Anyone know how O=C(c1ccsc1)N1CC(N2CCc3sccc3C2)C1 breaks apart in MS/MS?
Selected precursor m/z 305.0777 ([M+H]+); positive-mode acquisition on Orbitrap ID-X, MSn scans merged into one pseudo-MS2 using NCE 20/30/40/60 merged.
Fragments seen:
68.0494 [53] [C4H6N+]
110.9900 [1000] [C5H3OS+]
138.0372 [75] [C7H8NS+]
152.0529 [39] [C8H10NS+]
166.0323 [44] [C8H8NOS+]
178.0686 [319] [C10H12NS+]
195.0588 [488] [C9H11N2OS+]
305.0778 [170] [C15H17N2OS2+]
